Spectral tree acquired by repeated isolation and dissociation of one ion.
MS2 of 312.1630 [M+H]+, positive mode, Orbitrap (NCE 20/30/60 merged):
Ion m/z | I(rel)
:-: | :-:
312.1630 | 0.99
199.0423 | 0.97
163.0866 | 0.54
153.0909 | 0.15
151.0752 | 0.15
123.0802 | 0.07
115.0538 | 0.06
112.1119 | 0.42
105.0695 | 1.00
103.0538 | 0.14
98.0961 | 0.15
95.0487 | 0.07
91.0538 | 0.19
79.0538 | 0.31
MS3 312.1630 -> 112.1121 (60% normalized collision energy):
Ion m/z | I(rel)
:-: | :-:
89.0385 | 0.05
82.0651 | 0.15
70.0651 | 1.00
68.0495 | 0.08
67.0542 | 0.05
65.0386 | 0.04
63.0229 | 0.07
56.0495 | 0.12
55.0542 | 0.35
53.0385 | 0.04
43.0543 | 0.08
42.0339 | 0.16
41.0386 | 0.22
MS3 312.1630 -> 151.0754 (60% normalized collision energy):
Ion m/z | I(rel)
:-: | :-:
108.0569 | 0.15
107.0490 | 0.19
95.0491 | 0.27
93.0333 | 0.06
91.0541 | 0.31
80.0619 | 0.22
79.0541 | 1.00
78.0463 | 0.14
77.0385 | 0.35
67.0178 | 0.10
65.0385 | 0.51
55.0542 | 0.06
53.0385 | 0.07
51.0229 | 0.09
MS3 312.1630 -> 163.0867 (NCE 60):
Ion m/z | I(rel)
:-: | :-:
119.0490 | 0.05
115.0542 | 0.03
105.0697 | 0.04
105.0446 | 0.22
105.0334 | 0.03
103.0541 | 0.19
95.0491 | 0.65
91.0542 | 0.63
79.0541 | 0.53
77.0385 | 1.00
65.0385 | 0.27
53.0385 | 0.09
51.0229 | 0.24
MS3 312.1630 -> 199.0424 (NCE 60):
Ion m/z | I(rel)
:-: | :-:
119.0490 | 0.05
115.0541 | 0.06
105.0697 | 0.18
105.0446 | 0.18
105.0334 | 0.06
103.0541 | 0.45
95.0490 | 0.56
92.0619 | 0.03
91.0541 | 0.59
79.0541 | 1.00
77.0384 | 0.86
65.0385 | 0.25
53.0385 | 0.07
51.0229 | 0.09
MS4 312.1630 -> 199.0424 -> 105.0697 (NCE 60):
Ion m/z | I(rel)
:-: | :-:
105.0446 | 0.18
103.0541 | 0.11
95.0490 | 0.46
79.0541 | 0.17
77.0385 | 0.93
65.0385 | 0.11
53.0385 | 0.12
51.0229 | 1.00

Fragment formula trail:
C16H26NO3S+ -(C9H12O3S)-> C7H14N+
C16H26NO3S+ -(C7H15N)-> C9H11O3S+ -(CH2O3S)-> C8H9+
Molecular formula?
C16H25NO3S
Can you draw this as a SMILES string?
COc1c(C)cc(S(=O)(=O)N2CC(C)CC(C)C2)cc1C
